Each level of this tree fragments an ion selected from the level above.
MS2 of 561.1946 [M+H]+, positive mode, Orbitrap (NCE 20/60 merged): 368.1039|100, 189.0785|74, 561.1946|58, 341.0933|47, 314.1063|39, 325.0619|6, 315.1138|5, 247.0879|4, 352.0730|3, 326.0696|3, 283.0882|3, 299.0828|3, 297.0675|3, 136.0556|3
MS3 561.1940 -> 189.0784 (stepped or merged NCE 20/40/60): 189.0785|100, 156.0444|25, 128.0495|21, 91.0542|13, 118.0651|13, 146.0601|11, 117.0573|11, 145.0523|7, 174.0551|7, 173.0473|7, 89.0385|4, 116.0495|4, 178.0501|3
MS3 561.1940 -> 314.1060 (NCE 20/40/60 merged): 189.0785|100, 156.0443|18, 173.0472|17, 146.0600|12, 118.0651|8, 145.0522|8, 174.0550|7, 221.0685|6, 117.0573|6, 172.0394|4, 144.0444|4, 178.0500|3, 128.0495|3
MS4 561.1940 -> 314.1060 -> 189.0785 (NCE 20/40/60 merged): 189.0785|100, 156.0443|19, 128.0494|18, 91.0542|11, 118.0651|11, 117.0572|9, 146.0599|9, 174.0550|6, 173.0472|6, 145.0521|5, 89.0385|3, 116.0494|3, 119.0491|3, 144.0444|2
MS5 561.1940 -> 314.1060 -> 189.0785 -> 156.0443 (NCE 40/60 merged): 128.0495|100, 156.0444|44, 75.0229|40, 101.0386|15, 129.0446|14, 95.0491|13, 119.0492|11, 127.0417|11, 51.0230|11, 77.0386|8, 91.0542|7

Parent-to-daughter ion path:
C30H27F2N4O5+ -(C13H12FN2O2)-> C17H15FN2O3+ -(C6H4FNO)-> C11H11NO2+ -(CH5O)-> C10H6NO+
- Identify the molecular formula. C30H26F2N4O5
- Top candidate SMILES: CCOc1cn(-c2ccc(F)cc2C)nc1C(=O)Nc1ccc(Oc2ccnc3cc(OC)c(OC)cc23)c(F)c1
